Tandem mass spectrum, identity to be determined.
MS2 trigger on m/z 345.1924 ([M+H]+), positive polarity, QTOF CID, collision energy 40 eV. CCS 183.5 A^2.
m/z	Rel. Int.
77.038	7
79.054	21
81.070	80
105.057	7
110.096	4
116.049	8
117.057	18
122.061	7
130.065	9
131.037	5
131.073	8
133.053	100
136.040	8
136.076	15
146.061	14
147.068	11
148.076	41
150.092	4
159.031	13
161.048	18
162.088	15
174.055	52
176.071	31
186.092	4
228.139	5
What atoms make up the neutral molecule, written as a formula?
C18H24N4O3
Q: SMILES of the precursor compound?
COc1ccc(-n2cc(C(=O)N(C)C3CCC(OC)CC3)nn2)cc1
